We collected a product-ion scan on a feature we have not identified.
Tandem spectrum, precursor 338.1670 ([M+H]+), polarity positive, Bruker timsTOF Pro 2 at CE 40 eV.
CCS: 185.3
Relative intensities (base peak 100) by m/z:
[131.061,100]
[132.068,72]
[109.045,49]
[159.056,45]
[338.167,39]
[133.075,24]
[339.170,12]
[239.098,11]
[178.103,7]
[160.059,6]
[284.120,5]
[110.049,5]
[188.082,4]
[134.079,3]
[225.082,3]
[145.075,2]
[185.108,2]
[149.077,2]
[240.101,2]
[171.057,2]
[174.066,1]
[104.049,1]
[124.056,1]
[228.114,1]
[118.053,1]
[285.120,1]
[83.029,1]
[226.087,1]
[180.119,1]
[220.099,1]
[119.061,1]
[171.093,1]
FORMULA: C20H20FN3O
SMILES: O=C(Cc1c[nH]c2ncccc12)N(Cc1ccc(F)cc1)CC1CC1
